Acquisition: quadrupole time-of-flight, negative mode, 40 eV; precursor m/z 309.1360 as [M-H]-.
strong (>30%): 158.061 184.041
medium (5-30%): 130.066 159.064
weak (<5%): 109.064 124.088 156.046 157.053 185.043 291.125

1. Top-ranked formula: C17H18N4O2
2. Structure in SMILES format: CCc1cc(NC(=O)Cc2cc3ccccc3[nH]c2=O)n(C)n1
